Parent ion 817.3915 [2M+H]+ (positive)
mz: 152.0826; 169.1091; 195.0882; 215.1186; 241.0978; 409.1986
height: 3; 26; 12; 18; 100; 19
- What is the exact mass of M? 408.1910
- Empirical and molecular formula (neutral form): C21H24N6O3
- Propose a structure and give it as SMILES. Cc1ccc(Oc2ccc(NC(=O)N3CCC(c4nc(=O)[nH][nH]4)CC3)cn2)cc1C
- Instrument: Bruker timsTOF Pro 2
- Which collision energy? 60 eV
- CCS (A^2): 272.4
